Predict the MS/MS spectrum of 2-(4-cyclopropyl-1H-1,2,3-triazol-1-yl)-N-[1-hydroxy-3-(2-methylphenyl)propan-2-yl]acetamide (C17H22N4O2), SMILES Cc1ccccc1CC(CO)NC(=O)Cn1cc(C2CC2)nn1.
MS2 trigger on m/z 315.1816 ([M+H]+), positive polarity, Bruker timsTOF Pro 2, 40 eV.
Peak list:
Dominant (above 30% of base peak): 105.070
Intermediate (5-30%): 91.054 / 94.065 / 110.072 / 117.070 / 119.086 / 128.062 / 129.070 / 131.086 / 143.086 / 145.065
Minor (below 5%): 77.039
